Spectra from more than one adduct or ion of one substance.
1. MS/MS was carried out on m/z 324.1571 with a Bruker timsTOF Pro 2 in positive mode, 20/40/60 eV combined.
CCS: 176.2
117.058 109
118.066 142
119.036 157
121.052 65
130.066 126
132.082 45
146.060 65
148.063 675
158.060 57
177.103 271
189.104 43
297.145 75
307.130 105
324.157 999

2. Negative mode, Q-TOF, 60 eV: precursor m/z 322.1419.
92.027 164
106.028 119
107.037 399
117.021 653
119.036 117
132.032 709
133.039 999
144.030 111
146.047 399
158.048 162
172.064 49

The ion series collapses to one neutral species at 323.1498 from 324.1571 as [M+H]+, 323.1492 from 322.1419 as [M-H]-.
FORMULA: C16H17N7O
FRAGMENTS: from the [M+H]+ precursor, 177.103 C10H13N2O+; 148.063 C6H6N5+; 130.066 C9H8N+; 119.036 C5H3N4+; 118.066 C8H8N+
SMILES: CN1C(=O)CC(CNc2ncnc3nc[nH]c23)C1c1cccnc1
